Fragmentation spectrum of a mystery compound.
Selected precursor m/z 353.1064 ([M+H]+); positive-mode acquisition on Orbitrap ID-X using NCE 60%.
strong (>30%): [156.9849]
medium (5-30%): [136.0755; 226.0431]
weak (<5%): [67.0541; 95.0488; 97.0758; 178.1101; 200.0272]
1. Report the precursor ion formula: C17H19ClFN2O3+
2. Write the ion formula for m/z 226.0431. C11H10ClFNO+
3. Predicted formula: C17H18ClFN2O3
4. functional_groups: amide, alcohol, tertiary amine, benzene ring, piperazine, furan, aryl fluoride
5. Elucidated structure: c1ccoc1C(O)CN1CCN(C(=O)c2c(F)cccc2Cl)CC1
